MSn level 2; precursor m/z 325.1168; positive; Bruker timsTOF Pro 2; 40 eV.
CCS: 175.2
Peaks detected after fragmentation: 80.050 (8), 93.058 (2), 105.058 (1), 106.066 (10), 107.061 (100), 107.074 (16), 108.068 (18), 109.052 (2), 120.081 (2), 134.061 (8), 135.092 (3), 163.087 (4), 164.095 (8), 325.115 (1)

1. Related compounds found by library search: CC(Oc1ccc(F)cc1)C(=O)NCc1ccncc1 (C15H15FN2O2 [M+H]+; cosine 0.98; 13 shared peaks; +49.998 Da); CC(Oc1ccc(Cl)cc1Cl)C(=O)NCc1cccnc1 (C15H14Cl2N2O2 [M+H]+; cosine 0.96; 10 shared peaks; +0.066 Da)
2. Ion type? [M+H]+
3. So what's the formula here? C16H15F3N2O2
4. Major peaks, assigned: 164.095 C9H12N2O+, 163.087 C9H11N2O+, 134.061 C8H8NO+, 108.068 C6H8N2+, 107.061 C6H7N2+
5. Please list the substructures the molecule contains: amide; benzene ring; pyridine; trifluoromethyl
6. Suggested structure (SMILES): CC(Oc1ccccc1C(F)(F)F)C(=O)NCc1ccncc1
